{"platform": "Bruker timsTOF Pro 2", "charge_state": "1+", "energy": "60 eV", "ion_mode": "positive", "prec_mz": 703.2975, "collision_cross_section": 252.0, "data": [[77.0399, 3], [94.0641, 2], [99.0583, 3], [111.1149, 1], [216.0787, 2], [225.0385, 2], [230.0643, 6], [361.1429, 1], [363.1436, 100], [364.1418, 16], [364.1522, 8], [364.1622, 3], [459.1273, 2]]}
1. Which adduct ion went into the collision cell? [2M+Na]+
2. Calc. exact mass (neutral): 340.1535
3. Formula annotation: C18H20N4O3
4. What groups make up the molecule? ester; amide; methoxy; benzene ring; indole; pyrazole
5. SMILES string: n1(C)nc(C)cc1C(=O)NC(Cc1c[nH]c2ccccc12)C(=O)OC
